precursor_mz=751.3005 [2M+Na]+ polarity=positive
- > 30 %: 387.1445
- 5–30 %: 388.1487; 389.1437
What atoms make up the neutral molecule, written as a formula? C19H25ClN2O3. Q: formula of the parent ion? C38H50Cl2N4NaO6+. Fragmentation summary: 387.1445 C19H25ClN2NaO3+. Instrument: Bruker timsTOF Pro 2. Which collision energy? 60 eV. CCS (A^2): 272.3.
